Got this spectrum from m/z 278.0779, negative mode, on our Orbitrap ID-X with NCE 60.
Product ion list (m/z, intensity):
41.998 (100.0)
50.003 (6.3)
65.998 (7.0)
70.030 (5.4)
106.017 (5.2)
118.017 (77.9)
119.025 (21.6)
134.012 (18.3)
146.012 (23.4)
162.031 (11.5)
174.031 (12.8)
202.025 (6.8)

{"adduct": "[M-H]-", "neutral_mass": "279.0855", "precursor_ion": "C12H12N3O5-", "fragments": "202.025 C9H4N3O3-; 174.031 C8H4N3O2-; 162.031 C7H4N3O2-; 146.012 C7H2N2O2-; 119.025 C6H3N2O-; 118.017 C6H2N2O-; 65.998 C3NO-; 41.998 CNO-", "diagnostic_ions": "41.998 = cyanate", "formula": "C12H13N3O5", "rdbe": "8", "groups": "carboxylic acid; amide; alcohol; pyridine", "smiles": "Cc1noc2ncc(C(=O)NCC(C)(O)C(=O)O)cc12"}
